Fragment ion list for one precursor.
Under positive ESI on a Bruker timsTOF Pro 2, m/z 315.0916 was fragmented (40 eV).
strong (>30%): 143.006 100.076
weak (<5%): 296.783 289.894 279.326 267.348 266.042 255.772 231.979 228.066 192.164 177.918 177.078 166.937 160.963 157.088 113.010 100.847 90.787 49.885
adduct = [M+H]+
formula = C14H16ClFN2O3
name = (2S,4S)-1-[2-(2-chloro-6-fluorophenyl)acetyl]-4-methoxypyrrolidine-2-carboxamide
smiles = COC1CC(C(N)=O)N(C(=O)Cc2c(F)cccc2Cl)C1
